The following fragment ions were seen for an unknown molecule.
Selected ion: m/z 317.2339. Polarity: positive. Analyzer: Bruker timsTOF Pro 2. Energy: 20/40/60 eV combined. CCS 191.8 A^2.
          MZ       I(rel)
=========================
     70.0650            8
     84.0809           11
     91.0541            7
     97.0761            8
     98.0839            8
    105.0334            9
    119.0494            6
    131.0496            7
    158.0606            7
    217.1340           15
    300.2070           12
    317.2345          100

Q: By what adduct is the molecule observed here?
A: [M+H]+
Q: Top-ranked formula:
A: C18H28N4O
Q: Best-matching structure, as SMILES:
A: CN1CCN(Cc2ccc(C(=O)N3CCCC3CN)cc2)CC1
